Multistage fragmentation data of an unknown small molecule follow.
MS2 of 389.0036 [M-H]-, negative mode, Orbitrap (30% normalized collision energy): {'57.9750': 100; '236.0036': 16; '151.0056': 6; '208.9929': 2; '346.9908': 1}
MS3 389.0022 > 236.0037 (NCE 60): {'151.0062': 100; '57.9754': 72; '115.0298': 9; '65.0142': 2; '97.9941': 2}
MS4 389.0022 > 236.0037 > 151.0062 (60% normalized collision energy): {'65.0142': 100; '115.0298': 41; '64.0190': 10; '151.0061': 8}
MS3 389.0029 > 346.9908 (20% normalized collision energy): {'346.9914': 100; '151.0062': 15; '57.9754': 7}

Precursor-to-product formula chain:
C17H11Cl2N4OS- -(C2H2O)-> C15H9Cl2N4S-
1. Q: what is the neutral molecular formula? C17H12Cl2N4OS
2. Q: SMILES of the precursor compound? O=C1CN2NC(=S)N(c3ccc(Cl)cc3)C2=CN1c1ccc(Cl)cc1
